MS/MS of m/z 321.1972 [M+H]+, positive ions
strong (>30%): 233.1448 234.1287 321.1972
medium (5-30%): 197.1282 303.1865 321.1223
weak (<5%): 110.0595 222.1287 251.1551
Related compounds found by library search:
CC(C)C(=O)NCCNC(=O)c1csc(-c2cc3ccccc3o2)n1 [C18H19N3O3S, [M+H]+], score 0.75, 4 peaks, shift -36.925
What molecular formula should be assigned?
C18H25FN2O2
What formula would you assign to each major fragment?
303.1865 C18H24FN2O+; 234.1287 C14H17FNO+; 233.1448 C14H18FN2+; 222.1287 C13H17FNO+; 197.1282 C10H17N2O2+
Ring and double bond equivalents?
7
Give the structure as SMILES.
CC(C)C(=O)NCC(Cc1cccc(F)c1)N1CCCCC1=O
Which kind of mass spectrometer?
Orbitrap ID-X
Which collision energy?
NCE 20%
